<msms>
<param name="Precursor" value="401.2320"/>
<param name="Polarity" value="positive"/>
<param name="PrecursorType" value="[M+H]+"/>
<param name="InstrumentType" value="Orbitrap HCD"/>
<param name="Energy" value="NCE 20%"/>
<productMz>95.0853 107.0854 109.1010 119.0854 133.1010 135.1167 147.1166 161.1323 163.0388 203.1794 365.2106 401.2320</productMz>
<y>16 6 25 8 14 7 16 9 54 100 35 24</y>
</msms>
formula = C24H32O5
precursor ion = C24H33O5+
smiles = CC1(O)CCC2C(C)(C)C(O)CCC2(C)C1COc1ccc2ccc(=O)oc2c1
name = 7-[(2,6-dihydroxy-2,5,5,8a-tetramethyl-3,4,4a,6,7,8-hexahydro-1H-naphthalen-1-yl)methoxy]chromen-2-one
